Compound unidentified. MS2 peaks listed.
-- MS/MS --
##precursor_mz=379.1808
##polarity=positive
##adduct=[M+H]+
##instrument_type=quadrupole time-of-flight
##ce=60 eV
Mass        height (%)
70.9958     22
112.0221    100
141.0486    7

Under [M+H]+, neutral M equals 379.1808 - 1.0073 = 378.1735 Da.
formula_candidates=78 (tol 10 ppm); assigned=C18H26N4O3S; error=+2.5 ppm; rdbe=8
Fragment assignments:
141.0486 C6H9N2S+, loss of C12H18N2O3
112.0221 C5H6NS+, loss of C13H21N3O3
The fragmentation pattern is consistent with CCOC1(c2nc(C3CCCO3)no2)CCN(Cc2csc(C)n2)CC1, formula C18H26N4O3S.
